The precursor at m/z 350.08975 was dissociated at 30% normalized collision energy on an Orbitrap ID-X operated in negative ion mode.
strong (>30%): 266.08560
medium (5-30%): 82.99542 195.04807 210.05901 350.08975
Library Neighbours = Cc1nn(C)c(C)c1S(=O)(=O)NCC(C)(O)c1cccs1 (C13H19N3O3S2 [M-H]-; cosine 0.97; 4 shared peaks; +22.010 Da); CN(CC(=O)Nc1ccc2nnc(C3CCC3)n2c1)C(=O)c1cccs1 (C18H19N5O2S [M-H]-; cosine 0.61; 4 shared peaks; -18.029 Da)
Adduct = [M-H]-
Neutral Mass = 351.0963
Candidate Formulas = C17H21NO3S2 (+2.1 ppm), C20H12F3N3 (-3.7 ppm), C12H22ClN5OS2 (+4.5 ppm), C16H17NO8 (+4.6 ppm); 44 CHNOPSFCl formulas within 5 ppm
Formula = C17H21NO3S2
Fragments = 266.08560 C13H16NO3S-, 210.05901 C10H12NO2S-, 195.04807 C10H11O2S-, 82.99542 C4H3S-
Smiles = CC(O)(CNS(=O)(=O)c1ccc2c(c1)CCCC2)c1cccs1
